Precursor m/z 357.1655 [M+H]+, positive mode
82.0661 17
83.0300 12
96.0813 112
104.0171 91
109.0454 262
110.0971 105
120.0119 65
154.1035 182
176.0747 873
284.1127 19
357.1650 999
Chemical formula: C17H25FN2O3S. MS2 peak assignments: 176.0747 C7H14NO2S+; 154.1035 C9H13FN+; 110.0971 C7H12N+; 109.0454 C7H6F+; 96.0813 C6H10N+. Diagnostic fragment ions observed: 109.0454 = fluorobenzyl. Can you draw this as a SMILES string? CCN(Cc1cccc(F)c1)C(=O)CN1CCS(=O)(=O)CC1(C)C. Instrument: Bruker timsTOF Pro 2. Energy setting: 20/40/60 eV combined. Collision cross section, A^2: 182.0.
